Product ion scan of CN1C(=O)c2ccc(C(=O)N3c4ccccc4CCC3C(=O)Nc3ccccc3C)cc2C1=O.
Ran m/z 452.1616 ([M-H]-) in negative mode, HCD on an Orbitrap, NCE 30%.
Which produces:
452.162 2
320.079 4
319.108 56
293.093 17
291.113 100
263.118 9
256.048 6
204.029 3
178.050 51
160.040 3
158.060 6
134.061 14
130.066 32
106.066 3
